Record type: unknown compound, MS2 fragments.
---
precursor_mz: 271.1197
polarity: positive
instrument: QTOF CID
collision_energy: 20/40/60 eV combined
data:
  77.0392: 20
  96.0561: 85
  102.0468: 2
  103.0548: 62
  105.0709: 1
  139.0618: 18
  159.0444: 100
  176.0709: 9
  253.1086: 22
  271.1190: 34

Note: [M+H]+ assumed; M = 271.1197 - 1.0073 = 270.1124 Da.
Searched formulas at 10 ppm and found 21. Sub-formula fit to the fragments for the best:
C11H15FN4O3 -1.5 ppm, 69%
C14H14N4O2 +2.8 ppm, 100%
C12H19N2O3P -3.4 ppm, 69%
C14H22OS2 +4.5 ppm, 69%
C9H15ClN8 +5.9 ppm, 93%
Result: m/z 253.1086 explained (C14H13N4O+, C14H14N4O2); not explained (C9H15ClN8).
Selected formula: C14H14N4O2 (error +2.8 ppm, RDBE 10).
So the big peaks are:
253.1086 C14H13N4O+, loss of water (H2O)
176.0709 C10H10NO2+, loss of C4H5N3
159.0444 C10H7O2+, loss of C4H8N4
139.0618 C5H7N4O+, loss of C9H8O
103.0548 C8H7+, loss of C6H8N4O2
96.0561 C4H6N3+, loss of C10H9NO2
77.0392 C6H5+, loss of C8H10N4O2; phenyl
For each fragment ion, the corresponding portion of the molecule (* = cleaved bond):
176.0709 *NC(=O)c1cc2cc(C)ccc2o1
159.0444 *C(=O)c1cc2cc(C)ccc2o1
139.0618 *C(=O)NCCc1nnc[nH]1
96.0561 *CCc1nnc[nH]1
The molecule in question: 5-methyl-N-[2-(4H-1,2,4-triazol-3-yl)ethyl]-1-benzofuran-2-carboxamide (C14H14N4O2), SMILES Cc1ccc2oc(C(=O)NCCc3nnc[nH]3)cc2c1.
